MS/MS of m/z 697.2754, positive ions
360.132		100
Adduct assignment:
[2M+Na]+
Composition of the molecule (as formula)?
C19H19N3O3
Which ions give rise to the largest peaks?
360.132 C19H19N3NaO3+
Which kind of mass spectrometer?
Bruker timsTOF Pro 2
Collision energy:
20/40/60 eV combined
Collision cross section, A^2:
237.5
